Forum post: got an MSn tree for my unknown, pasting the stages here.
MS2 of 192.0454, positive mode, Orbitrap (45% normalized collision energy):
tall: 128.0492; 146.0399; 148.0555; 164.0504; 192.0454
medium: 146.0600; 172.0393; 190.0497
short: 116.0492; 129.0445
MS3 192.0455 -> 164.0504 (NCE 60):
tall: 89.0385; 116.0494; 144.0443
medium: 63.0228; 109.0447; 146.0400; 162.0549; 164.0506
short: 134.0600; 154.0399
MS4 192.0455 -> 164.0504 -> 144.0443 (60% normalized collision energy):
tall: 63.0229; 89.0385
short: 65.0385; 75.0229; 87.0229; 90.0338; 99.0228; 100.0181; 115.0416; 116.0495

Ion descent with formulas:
C10H7FNO2+ -(CO)-> C9H7FNO+ -(FH)-> C9H6NO+
1. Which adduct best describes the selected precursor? [M+H]+
2. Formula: C10H6FNO2
3. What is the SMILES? O=C(O)c1cnc2c(F)cccc2c1
4. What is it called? 8-Fluoroquinoline-3-carboxylic acid
